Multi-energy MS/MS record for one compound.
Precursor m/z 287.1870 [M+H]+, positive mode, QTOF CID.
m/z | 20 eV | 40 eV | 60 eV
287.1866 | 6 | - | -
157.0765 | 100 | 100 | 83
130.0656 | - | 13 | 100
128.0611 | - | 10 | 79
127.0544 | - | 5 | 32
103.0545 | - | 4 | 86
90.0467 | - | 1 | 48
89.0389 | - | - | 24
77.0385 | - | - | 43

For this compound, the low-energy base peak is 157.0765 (C10H9N2+) and the high-energy base peak is 130.0656 (C9H8N+).
{"formula": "C16H22N4O", "name": "[(4-methylmorpholin-2-yl)methyl]({[4-(1H-pyrazol-1-yl)phenyl]methyl})amine", "smiles": "CN1CCOC(CNCc2ccc(-n3cccn3)cc2)C1"}
